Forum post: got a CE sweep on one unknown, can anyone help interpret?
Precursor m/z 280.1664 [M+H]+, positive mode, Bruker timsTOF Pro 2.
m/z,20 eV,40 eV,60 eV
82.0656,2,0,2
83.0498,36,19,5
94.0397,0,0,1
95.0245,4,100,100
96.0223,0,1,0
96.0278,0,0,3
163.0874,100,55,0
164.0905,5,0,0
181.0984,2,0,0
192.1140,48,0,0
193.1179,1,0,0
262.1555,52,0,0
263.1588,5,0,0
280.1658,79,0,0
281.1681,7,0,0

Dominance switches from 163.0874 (C9H11N2O+) to 95.0245 (C4H3N2O+) across the collision energy range.
FRAGMENTS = 262.1555 C14H20N3O2+; 192.1140 C10H14N3O+; 163.0874 C9H11N2O+; 95.0245 C4H3N2O+; 83.0498 C5H7O+
FORMULA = C14H21N3O3
SMILES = O=C(NCC1(O)CCOC1)c1ccn(C2CCCC2)n1
